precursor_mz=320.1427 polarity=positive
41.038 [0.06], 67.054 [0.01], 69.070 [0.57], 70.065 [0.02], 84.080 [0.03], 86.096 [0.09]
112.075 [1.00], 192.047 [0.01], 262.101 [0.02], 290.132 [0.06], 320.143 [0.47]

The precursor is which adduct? [M+H]+. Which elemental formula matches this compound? C16H21N3O2S. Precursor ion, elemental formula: C16H22N3O2S+. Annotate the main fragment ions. 290.132 C15H20N3OS+; 112.075 C6H10NO+; 86.096 C5H12N+; 84.080 C5H10N+; 69.070 C5H9+; 41.038 C3H5+. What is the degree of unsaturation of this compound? 8. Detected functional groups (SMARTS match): nitrile; urea; piperidine; thiophene. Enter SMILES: CC1(C)Cc2c(sc(NC(=O)N3CCCCC3)c2C#N)CO1. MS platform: Orbitrap ID-X. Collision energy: merged NCE 20/30/60.
